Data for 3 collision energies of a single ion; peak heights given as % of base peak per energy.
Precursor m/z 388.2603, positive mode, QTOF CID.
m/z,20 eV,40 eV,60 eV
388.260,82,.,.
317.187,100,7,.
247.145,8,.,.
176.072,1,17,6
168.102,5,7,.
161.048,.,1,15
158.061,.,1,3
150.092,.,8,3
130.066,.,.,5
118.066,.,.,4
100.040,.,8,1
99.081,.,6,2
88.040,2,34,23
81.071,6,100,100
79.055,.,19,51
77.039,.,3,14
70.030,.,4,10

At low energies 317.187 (C18H25N2O3+) dominates the spectrum; 81.071 (C6H9+) does so at high energies.
Identify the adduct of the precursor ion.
[M+H]+
Assign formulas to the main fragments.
317.187 C18H25N2O3+; 176.072 C10H10NO2+; 88.040 C3H6NO2+; 81.071 C6H9+; 79.055 C6H7+; 77.039 C6H5+; 70.030 C3H4NO+
Suggest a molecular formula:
C22H33N3O3
Which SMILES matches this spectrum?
COc1ccccc1C(CNC(=O)N1CCOCC1C1CCC1)N1CCCC1
Compound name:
3-cyclobutyl-N-[2-(2-methoxyphenyl)-2-(pyrrolidin-1-yl)ethyl]morpholine-4-carboxamide
